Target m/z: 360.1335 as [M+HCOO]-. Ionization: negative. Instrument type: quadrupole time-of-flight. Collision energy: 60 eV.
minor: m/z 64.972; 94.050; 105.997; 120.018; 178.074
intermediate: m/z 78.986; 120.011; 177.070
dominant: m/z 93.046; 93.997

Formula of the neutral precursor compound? C12H21N5O3S. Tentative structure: CC(NC(=O)N1CCCN(S(C)(=O)=O)CC1)c1cn[nH]c1.
